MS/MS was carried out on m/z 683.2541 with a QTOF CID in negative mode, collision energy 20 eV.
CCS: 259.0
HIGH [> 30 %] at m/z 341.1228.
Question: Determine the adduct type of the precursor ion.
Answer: [2M-H]-
Question: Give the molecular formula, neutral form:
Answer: C15H17F3N4O2
Question: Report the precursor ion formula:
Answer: C30H33F6N8O4-
